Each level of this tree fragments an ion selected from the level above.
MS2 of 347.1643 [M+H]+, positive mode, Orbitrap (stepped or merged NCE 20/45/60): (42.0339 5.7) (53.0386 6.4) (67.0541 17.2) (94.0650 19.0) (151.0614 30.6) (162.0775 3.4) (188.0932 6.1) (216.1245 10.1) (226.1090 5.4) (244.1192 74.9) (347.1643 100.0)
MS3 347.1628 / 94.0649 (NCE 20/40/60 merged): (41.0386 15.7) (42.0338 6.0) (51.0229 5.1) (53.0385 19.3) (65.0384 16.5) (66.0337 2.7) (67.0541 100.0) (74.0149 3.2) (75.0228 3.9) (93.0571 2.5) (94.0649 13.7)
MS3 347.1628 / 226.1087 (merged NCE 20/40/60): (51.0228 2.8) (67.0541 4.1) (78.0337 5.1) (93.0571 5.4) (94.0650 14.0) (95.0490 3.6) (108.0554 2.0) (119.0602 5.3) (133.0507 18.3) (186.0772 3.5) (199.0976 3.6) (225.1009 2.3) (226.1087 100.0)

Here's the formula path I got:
C16H23N6OS+, minus C10H15N5OS gives C6H8N+
C16H23N6OS+, minus C4H11NOS gives C12H12N5+
1. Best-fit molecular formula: C16H22N6OS
2. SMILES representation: Cn1ncc2c(N3CCCC(C(=O)N4CCSCC4)C3)ncnc21
3. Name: 4-(1-{1-methyl-1H-pyrazolo[3,4-d]pyrimidin-4-yl}piperidine-3-carbonyl)thiomorpholine
